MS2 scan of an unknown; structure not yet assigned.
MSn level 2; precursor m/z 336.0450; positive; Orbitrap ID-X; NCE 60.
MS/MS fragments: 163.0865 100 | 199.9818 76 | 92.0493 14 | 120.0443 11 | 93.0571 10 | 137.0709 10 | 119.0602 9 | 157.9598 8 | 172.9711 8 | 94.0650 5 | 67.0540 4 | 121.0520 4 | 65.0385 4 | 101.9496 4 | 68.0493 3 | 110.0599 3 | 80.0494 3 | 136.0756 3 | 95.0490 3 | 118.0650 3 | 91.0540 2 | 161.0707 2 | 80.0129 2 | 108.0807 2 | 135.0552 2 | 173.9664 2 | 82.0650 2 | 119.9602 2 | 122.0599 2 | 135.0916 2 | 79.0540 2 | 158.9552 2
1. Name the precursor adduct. [M+H]+
2. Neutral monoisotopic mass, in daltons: 335.0382
3. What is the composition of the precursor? C13H15BrN5O+
4. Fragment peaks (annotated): 199.9818 C6H7BrN3+; 163.0865 C9H11N2O+; 137.0709 C7H9N2O+; 121.0520 C7H7NO+; 120.0443 C7H6NO+; 119.0602 C7H7N2+
5. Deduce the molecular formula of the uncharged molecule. C13H14BrN5O
6. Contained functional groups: aniline nitrogen, pyrimidine, aryl bromide
7. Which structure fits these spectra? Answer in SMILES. O=c1cc(C2CC2)ncn1CCNc1ncc(Br)cn1
